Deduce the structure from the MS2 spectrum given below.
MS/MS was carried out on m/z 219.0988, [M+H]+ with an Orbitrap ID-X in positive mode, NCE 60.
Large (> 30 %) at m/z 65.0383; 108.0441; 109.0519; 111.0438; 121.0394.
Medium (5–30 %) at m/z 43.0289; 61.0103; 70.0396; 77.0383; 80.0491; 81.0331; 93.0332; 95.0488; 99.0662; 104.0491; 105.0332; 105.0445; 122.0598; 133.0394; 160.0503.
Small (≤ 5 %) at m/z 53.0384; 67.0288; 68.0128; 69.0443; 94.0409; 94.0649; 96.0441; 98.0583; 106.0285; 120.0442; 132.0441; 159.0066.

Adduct [M+H]+ -> M = 219.0988 - 1.0073 = 218.0915 Da
4 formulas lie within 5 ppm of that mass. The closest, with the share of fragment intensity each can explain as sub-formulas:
C9H10N6O -0.4 ppm, 89%
C11H13F3O -1.5 ppm, 29%
C9H18N2S2 +1.8 ppm, 28%
C14H12F2 +3.7 ppm, 20%
m/z 121.0394 -> C6H5N2O+ (from C9H10N6O); no match within C11H13F3O.
C9H10N6O is favoured by the fragmentation data (-0.4 ppm; RDBE 8).
Taking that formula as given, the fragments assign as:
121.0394 C6H5N2O+, loss of C3H6N4
105.0445 C6H5N2+, loss of C3H6N4O
99.0662 C3H7N4+, loss of C6H4N2O
95.0488 C6H7O+, loss of C3H4N6
93.0332 C6H5O+, loss of C3H6N6
77.0383 C6H5+, loss of C3H6N6O; phenyl
65.0383 C5H5+, loss of C4H6N6O
The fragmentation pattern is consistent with c1(N)[nH]nc(N)c1N=Nc1ccc(O)cc1, formula C9H10N6O.
